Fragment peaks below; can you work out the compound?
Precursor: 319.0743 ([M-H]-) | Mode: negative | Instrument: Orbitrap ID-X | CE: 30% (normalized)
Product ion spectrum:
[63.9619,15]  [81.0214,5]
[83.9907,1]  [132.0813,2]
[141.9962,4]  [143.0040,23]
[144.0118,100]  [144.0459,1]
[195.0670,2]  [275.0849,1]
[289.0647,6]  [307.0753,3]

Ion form [M-H]-; neutral M computed as 319.0743 + 1.0073 = 320.0816.
39 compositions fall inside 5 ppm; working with C15H16N2O4S (-4.7 ppm; RDBE 9).
Reading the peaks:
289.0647 C14H13N2O3S-, loss of formaldehyde (CH2O)
144.0118 C5H6NO2S-, loss of C10H9NO2
143.0040 C5H5NO2S-, loss of C10H10NO2
81.0214 C4H3NO-, loss of C11H12NO3S
63.9619 O2S-, loss of C15H15N2O2
Cleavage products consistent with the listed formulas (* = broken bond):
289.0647 *C(=O)c1cc(S(=O)(=O)N2CCCc3ccccc32)cn1*
144.0118 *c1cc(S(*)(=O)=O)cn1C
143.0040 *c1cc(S(*)(=O)=O)cn1C
Confirmed: C1CCc2ccccc2N1S(=O)(=O)c1cc(C(=O)O)n(C)c1 (C15H16N2O4S).
